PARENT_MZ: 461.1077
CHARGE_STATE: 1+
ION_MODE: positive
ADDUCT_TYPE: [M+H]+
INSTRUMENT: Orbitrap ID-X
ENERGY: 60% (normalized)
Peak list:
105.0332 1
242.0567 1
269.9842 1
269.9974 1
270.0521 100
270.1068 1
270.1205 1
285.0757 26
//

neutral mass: 460.1006
precursor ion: C22H21O11+
fragments: 285.0757 C16H13O5+; 270.0521 C15H10O5+
neutral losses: C6H8O6 (an anhydro-hexuronic acid) to 285.0757
formula: C22H20O11
rdbe: 13
class: Flavonoid glycosides
np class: Shikimates and Phenylpropanoids / Flavonoids
groups: carboxylic acid; phenol; alcohol; methoxy; glycoside; benzene ring
smiles: C1(Oc2cc(O)c3c(=O)cc(-c4ccccc4)oc3c2OC)OC(C(=O)O)C(O)C(O)C1O
name: Wogonoside
